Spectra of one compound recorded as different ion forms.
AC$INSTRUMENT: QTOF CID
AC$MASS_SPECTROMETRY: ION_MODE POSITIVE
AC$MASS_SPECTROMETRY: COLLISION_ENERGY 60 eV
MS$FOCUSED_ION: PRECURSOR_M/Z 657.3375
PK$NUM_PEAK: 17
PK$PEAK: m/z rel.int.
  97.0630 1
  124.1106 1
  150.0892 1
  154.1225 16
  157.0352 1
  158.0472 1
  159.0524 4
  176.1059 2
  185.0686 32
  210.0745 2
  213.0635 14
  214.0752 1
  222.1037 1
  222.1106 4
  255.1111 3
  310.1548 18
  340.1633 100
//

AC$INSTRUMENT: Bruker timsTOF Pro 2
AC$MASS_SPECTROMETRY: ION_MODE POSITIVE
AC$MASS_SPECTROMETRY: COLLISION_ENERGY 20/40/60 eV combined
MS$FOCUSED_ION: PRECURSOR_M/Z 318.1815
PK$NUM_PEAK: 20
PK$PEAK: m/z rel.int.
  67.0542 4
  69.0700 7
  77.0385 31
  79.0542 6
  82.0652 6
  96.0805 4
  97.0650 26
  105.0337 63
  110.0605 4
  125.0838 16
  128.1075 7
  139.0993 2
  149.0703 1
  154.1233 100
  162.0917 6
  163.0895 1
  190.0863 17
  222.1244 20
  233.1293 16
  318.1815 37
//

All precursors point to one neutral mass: 317.1741 from 657.3375 as [2M+Na]+, 317.1742 from 318.1815 as [M+H]+.
formula: C17H23N3O3
fragments: from the [2M+Na]+ precursor, 340.1633 C17H23N3NaO3+; 213.0635 C10H10N2NaO2+; 154.1225 C9H16NO+
smiles: CC(c1nnc(-c2ccccc2)o1)N(C)CC1(O)CCOCC1
